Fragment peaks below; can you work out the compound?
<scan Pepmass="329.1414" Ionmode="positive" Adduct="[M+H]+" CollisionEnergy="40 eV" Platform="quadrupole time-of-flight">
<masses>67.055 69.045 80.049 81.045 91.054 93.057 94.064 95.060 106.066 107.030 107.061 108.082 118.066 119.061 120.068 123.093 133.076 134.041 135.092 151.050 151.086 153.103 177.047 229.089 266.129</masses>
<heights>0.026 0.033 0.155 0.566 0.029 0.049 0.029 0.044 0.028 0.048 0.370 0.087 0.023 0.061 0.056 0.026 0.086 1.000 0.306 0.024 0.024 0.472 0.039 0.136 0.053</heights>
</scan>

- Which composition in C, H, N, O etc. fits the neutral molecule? C17H17FN4O2
- What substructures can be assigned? amide; nitrile; benzene ring; pyrazole; aryl fluoride
- Structural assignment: N#Cc1ccc(CNC(=O)C2CCCOC2c2cn[nH]c2)cc1F
